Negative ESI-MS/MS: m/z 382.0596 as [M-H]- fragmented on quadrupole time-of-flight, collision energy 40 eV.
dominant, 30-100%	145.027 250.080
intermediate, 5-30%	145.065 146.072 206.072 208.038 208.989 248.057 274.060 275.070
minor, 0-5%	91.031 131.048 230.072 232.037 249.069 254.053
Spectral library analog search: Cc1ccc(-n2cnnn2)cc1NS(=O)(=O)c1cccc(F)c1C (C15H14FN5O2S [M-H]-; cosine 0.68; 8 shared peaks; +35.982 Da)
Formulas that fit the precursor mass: C15H12F3N5O2S (+1.3 ppm), C19H13NO8 (+7.2 ppm), C13H22Cl2F3NO2S (-8.3 ppm); 166 CHNOPSFCl formulas within 10 ppm
Chemical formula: C15H12F3N5O2S
Main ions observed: 208.989 C7H4F3O2S-; 145.027 C7H4F3-
What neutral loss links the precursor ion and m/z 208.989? C8H7N5
So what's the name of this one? N-[3-(5-methyl-1H-1,2,3,4-tetrazol-1-yl)phenyl]-2-(trifluoromethyl)benzene-1-sulfonamide
Putative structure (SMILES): Cc1nnnn1-c1cccc(NS(=O)(=O)c2ccccc2C(F)(F)F)c1
